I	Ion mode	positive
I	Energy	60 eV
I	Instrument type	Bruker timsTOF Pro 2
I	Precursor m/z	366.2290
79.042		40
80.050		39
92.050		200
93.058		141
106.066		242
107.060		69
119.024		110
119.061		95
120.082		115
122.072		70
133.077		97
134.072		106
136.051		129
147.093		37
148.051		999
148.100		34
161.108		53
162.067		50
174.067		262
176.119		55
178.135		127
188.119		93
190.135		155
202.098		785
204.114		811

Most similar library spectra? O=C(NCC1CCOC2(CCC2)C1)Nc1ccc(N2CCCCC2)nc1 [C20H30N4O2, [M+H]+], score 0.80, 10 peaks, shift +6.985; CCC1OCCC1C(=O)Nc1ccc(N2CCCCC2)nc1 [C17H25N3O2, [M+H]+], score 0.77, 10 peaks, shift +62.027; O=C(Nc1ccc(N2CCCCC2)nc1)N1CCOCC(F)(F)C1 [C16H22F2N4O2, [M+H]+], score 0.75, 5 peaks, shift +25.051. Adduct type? [M+H]+. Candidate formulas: C21H27N5O (+0.4 ppm), C18H33F2NO2S (+4.7 ppm), C15H29F2N5O3 (-5.8 ppm), C19H37Cl2NO (-9.6 ppm); 24 CHNOPSFCl formulas within 10 ppm. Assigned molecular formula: C21H27N5O. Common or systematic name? 2-{cyclopropyl[(pyridin-4-yl)methyl]amino}-N-[6-(piperidin-1-yl)pyridin-3-yl]acetamide. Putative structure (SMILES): O=C(CN(Cc1ccncc1)C1CC1)Nc1ccc(N2CCCCC2)nc1.
